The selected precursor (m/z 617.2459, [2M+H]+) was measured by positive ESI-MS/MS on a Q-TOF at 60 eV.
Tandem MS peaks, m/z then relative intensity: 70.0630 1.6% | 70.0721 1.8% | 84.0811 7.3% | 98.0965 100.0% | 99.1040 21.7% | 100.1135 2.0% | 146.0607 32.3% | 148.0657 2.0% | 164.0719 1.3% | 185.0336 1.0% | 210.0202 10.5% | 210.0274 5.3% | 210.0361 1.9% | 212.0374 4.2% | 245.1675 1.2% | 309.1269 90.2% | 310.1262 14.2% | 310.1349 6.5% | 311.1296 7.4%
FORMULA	C15H20N2O3S
PRECURSOR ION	C30H41N4O6S2+
SMILES	CC1CCN(S(=O)(=O)c2ccc3c(c2)C(=O)NCC3)CC1
